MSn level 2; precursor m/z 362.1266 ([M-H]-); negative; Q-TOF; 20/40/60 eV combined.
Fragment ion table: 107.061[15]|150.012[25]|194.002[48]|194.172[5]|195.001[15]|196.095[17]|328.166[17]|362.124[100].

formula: C18H22ClN3O3
smiles: C(NC(=O)c1cccc(Cl)c1)C(=O)N1CCC(N2CCCC2=O)CC1
name: 3-chloro-N-{2-oxo-2-[4-(2-oxopyrrolidin-1-yl)piperidin-1-yl]ethyl}benzamide
